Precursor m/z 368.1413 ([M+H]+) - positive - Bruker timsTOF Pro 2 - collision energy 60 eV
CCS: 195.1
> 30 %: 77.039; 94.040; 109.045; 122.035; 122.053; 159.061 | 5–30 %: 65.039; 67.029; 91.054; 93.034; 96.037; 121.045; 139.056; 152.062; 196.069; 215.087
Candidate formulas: C20H18FN3O3 (+2.2 ppm), C17H22ClF4NO (+3.9 ppm), C14H20F3N3O5 (-4.0 ppm), C13H26F4NO2PS (-4.8 ppm), C19H26ClNO2S (-8.9 ppm); 90 CHNOPSFCl formulas within 10 ppm. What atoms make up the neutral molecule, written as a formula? C20H18FN3O3. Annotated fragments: 215.087 C14H12FO+; 159.061 C11H8F+; 122.053 C8H7F+; 122.035 C5H4N3O+; 109.045 C7H6F+; 94.040 C4H4N3+; 93.034 C6H5O+; 77.039 C6H5+. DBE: 13. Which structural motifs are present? ester, methoxy, benzene ring, aryl fluoride. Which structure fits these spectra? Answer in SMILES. COC(=O)c1ccc(NC(C)c2ccc(Oc3ccccc3)c(F)c2)nn1.
